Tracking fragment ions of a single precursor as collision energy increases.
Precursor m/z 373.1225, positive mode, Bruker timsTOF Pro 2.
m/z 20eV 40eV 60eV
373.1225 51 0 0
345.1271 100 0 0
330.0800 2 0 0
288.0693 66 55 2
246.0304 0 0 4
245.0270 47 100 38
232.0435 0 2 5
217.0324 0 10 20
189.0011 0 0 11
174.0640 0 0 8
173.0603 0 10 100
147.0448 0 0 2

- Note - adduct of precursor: [M+H]+
- Label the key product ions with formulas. 345.1271 C18H21N2O3S+, 288.0693 C15H14NO3S+, 245.0270 C13H9O3S+, 217.0324 C12H9O2S+, 189.0011 C10H5O2S+
- Neutral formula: C19H20N2O4S
- Substance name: 4-[5-(2,3-dihydro-1,4-benzodioxin-6-yl)thiophene-2-carbonyl]-3,3-dimethylpiperazin-2-one
- Candidate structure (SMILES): CC1(C)C(=O)NCCN1C(=O)c1ccc(-c2ccc3c(c2)OCCO3)s1
